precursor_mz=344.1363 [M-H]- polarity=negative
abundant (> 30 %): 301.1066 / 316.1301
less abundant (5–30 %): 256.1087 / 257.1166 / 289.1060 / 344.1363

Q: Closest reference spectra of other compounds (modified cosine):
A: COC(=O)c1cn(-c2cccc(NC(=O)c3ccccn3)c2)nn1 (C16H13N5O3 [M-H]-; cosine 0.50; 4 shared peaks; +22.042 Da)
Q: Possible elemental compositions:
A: C12H24FNO9 (+0.2 ppm), C16H19N5O4 (-0.4 ppm), C13H23ClF3N3O2 (+1.4 ppm), C13H20FN5O5 (-3.7 ppm); 28 CHNOPSFCl formulas within 5 ppm
Q: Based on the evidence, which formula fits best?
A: C16H19N5O4
Q: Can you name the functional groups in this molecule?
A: carboxylic acid; amide; methoxy; benzene ring
Q: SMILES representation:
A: COc1ccc(C(=O)NC2CCC(C(=O)O)CC2)cc1-n1cnnn1
Q: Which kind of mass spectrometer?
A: Orbitrap ID-X
Q: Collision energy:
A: NCE 20%
